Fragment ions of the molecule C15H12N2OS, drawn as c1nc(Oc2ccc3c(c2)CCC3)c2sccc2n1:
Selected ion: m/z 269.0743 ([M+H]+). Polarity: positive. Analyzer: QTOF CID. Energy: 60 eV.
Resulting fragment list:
115.0546: 100
91.0545: 61
98.0062: 45
126.0013: 38
70.9954: 26
117.0699: 15
153.0121: 9
89.0389: 5
65.0387: 4
135.9859: 3
144.0818: 2
CCS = 164.3
